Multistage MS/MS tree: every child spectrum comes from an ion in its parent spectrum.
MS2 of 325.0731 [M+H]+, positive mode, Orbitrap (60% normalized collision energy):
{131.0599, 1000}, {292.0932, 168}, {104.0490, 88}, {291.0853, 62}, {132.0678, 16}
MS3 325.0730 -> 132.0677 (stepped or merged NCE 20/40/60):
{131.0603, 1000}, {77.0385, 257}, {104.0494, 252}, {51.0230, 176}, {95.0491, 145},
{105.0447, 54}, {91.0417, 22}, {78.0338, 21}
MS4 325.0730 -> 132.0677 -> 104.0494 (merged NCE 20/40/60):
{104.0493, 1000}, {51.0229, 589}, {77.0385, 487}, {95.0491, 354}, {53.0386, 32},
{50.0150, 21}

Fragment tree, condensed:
C14H12F3N4S+ -(C6H4F3N2S)-> C8H8N2+ -(CH2N)-> C7H6N+
Formula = C14H11F3N4S
Smiles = Cc1cc(C(F)(F)F)nc(SCc2nc3ccccc3[nH]2)n1
